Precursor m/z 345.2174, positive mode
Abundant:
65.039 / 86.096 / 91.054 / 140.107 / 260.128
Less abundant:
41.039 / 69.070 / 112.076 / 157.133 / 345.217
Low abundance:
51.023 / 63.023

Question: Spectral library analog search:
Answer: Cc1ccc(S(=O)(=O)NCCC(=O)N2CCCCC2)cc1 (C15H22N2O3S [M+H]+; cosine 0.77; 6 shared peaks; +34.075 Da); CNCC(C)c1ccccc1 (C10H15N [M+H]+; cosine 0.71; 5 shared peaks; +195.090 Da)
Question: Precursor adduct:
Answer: [M+H]+
Question: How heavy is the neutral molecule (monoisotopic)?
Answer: 344.2100
Question: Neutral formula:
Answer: C20H28N2O3
Question: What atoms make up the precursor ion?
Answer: C20H29N2O3+
Question: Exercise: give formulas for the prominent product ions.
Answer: 140.107 C8H14NO+, 91.054 C7H7+, 86.096 C5H12N+
Question: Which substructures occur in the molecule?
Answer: amide, benzene ring, piperidine
Question: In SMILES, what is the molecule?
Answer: O=C(NCCC(=O)N1CCCCC1)C1CC(OCc2ccccc2)C1
Question: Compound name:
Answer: 3-(benzyloxy)-N-[3-oxo-3-(piperidin-1-yl)propyl]cyclobutane-1-carboxamide
Question: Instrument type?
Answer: Orbitrap ID-X, MSn scans merged into one pseudo-MS2
Question: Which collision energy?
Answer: NCE 20/30/40/60 merged
